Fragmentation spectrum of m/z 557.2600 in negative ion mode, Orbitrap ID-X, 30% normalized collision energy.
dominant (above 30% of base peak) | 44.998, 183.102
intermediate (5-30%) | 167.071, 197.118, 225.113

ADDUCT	[M+HCOO]-
CANDIDATE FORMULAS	C26H40O10 (-0.7 ppm), C21H37N8O5P (-1.3 ppm), C23H46ClN2O4PS (+2.6 ppm), C14H38ClFN10O7 (+4.0 ppm), C33H37ClN2O (+4.6 ppm); 114 CHNOPSFCl formulas within 5 ppm
FORMULA	C26H40O10
RDBE	7
CLASS	Saccharolipids
NP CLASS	Terpenoids; Sesquiterpenoids; Germacrane sesquiterpenoids
NAME	Cuniloside B
SMILES	C1(OC(=O)C2=CCC(C(C)(C)O)CC2)OC(COC(=O)C2=CCC(C(C)(C)O)CC2)C(O)C(O)C1O
REPORTED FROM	Eucalyptus globulus, Eucalyptus polybractea and others
